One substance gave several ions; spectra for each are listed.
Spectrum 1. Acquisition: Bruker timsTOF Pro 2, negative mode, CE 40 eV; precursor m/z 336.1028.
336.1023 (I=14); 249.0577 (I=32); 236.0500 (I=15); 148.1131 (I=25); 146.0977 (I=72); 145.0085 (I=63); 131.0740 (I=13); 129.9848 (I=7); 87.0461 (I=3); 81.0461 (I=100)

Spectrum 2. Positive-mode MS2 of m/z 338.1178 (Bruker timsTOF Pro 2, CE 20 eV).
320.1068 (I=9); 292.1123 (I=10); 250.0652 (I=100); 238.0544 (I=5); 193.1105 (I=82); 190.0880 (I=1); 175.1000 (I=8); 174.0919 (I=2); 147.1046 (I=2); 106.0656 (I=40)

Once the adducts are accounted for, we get 337.1101 from 336.1028 as [M-H]-, 337.1105 from 338.1178 as [M+H]+.
Formula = C15H19N3O4S
Fragments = from the [M+H]+ precursor, 320.1068 C15H18N3O3S+; 292.1123 C14H18N3O2S+; 250.0652 C11H12N3O2S+; 193.1105 C11H15NO2+; 106.0656 C7H8N+
Smiles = c1(S(=O)(=O)Nc2ccc(CC(CC)C(=O)O)cc2)ccn(C)n1
